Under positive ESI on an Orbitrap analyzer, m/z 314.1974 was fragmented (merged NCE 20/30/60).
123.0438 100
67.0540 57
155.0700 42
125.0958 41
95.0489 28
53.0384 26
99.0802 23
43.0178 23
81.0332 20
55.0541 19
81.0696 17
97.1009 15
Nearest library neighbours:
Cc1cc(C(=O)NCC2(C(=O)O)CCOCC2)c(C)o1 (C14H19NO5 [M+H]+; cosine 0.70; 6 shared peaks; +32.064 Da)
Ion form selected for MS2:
[M+NH4]+
Candidate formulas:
C9H22ClFN8 (-1.4 ppm), C9H24N6O3S (+1.7 ppm), C14H29FOS2 (-2.7 ppm), C16H24O5 (+4.1 ppm); 11 CHNOPSFCl formulas within 5 ppm
What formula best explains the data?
C16H24O5
What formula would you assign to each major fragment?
155.0700 C8H11O3+; 123.0438 C7H7O2+; 67.0540 C5H7+
So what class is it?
Organooxygen compounds / Alcohols and polyols
Which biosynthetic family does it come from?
Terpenoids / Meroterpenoids
What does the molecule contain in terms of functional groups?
ketone, alcohol, methoxy, epoxide, prenyl
Identified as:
Ovalicin
Proposed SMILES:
COC1C(=O)CCC2(CO2)C1(O)C1(C)OC1CC=C(C)C
What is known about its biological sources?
Pseudallescheria boydii
